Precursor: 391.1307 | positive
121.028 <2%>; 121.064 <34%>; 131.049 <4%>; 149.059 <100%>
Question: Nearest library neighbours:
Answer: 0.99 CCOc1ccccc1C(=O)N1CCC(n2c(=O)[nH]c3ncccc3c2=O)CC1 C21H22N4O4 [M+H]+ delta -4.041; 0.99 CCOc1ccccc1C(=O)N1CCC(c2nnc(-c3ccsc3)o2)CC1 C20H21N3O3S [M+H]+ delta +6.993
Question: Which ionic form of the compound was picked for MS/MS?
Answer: [M+H]+
Question: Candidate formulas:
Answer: C17H19ClF4N4 (0.0 ppm), C12H16F6N6O2 (-1.2 ppm), C19H22N2O5S (-3.9 ppm); 74 CHNOPSFCl formulas within 5 ppm
Question: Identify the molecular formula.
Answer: C19H22N2O5S
Question: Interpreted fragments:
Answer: 149.059 C9H9O2+, 131.049 C9H7O+, 121.064 C8H9O+
Question: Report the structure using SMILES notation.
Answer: CCOc1ccccc1C(=O)Nc1cc(N2CCCS2(=O)=O)ccc1OC
Question: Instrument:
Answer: Orbitrap ID-X
Question: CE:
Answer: NCE 30%
